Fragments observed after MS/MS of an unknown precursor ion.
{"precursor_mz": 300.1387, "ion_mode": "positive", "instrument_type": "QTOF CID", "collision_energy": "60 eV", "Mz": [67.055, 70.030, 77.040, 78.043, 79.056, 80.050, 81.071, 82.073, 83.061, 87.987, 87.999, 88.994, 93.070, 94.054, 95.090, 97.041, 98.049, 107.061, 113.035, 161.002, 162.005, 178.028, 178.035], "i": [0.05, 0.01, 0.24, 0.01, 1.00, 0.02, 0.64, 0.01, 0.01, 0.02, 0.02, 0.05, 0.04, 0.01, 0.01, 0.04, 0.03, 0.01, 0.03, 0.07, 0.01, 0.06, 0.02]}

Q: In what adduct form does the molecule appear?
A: [M+H]+
Q: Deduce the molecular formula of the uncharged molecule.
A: C13H21N3O3S
Q: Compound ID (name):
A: 3-amino-N-(dicyclobutylmethyl)-5-methyl-1,2-oxazole-4-sulfonamide
Q: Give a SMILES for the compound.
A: Cc1onc(N)c1S(=O)(=O)NC(C1CCC1)C1CCC1
